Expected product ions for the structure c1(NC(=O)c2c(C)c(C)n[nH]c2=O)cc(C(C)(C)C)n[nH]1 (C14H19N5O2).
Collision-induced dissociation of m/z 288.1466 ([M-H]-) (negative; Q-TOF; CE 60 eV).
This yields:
# m/z	int	Ion
122.072	2	C6H8N3-
123.056	7	C6H7N2O-
138.103	8	C7H12N3-
148.052	100	C7H6N3O-
149.059	29
164.083	26	C8H10N3O-
Collision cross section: 174.4
